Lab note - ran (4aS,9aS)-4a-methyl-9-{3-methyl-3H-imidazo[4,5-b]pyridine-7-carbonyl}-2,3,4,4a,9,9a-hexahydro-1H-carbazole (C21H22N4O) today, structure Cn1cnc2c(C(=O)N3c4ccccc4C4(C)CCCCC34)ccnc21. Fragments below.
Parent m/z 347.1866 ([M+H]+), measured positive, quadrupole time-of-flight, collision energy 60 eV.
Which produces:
```
78.0347 3
91.0299 9
105.0454 10
132.0562 100 = C7H6N3+
144.0811 3 = C10H10N+
150.0667 6
160.0519 10 = C8H6N3O+
```
